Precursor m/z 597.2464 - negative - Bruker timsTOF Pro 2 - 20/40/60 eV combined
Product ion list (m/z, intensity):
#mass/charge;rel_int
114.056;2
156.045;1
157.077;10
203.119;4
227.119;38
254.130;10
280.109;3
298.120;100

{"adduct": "[2M-H]-", "formula": "C16H17N3O3", "smiles": "Cc1ccccc1-n1cc(C(=O)N2CCCC2C(=O)O)cn1"}
